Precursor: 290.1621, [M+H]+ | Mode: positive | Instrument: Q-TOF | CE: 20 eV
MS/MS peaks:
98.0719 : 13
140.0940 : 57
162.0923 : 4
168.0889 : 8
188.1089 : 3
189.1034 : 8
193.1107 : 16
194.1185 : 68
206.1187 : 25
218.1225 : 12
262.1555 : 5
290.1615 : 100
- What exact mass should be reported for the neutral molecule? 289.1539
- Which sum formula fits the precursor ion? C14H20N5O2+
- What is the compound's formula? C14H19N5O2
- Suggested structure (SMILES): COc1cccc(C2CN(Cc3nnn(C)n3)CCO2)c1
